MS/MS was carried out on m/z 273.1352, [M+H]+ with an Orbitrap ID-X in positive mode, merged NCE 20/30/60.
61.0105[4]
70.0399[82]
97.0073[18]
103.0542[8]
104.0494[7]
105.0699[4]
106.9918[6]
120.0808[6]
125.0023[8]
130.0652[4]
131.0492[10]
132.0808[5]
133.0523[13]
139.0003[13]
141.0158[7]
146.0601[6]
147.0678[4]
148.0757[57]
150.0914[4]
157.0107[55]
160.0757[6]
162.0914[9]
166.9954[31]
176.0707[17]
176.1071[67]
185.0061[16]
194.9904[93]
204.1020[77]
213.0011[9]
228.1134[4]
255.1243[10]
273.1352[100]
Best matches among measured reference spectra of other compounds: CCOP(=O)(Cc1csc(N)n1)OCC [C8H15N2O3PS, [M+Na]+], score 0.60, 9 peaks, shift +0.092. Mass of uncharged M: 272.1273. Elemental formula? C14H16N4O2. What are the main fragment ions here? 204.1020 C12H14NO2+, 176.1071 C11H14NO+, 176.0707 C10H10NO2+, 148.0757 C9H10NO+, 70.0399 C2H4N3+. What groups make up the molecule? amide; phenol; benzene ring. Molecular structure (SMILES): CC(C(=O)N1CCCc2cccc(O)c21)n1cncn1.
